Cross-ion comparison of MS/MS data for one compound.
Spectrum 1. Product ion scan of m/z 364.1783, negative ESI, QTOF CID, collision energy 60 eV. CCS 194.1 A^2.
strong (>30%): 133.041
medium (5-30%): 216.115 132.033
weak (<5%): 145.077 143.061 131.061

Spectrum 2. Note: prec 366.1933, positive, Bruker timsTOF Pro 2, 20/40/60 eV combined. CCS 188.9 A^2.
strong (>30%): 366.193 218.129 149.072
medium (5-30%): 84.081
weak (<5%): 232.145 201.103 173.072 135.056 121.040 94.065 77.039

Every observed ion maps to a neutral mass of 365.1856 from 364.1783 as [M-H]-; 365.1860 from 366.1933 as [M+H]+.
- Which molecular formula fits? C20H23N5O2
- Which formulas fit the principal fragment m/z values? from the [M-H]- precursor, 216.115 C12H14N3O-, 133.041 C7H5N2O-
- What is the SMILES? O=C(c1[nH]nc2c1CCCC2)N1CCC(n2c(=O)[nH]c3ccccc32)CC1
